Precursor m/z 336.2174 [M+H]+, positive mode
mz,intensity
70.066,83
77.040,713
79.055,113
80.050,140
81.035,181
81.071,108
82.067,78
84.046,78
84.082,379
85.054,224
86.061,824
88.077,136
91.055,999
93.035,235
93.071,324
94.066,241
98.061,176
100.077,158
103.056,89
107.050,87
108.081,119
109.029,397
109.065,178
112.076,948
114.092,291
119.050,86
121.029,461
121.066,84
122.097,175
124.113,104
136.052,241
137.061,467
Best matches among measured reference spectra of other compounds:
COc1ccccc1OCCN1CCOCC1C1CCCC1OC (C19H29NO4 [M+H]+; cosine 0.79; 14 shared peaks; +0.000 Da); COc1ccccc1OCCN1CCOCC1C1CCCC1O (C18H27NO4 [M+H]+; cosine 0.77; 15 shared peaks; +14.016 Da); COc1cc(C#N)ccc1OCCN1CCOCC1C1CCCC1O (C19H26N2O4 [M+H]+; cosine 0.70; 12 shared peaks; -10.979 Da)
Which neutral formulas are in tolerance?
C19H29NO4 (+1.4 ppm), C17H34FNS2 (-4.6 ppm), C20H30FNS (+5.4 ppm), C17H28F3NO2 (+8.7 ppm), C14H27F2N5O2 (-9.4 ppm); 17 CHNOPSFCl formulas within 10 ppm
Which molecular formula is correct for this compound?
C19H29NO4
Diagnostic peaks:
77.040 = phenyl
Which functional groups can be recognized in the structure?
alcohol; tertiary amine; benzene ring; morpholine
Structure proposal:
CCOc1ccccc1OCCN1CCOCC1C1CCCC1O
Which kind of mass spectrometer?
Bruker timsTOF Pro 2
Which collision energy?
60 eV
CCS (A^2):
176.8
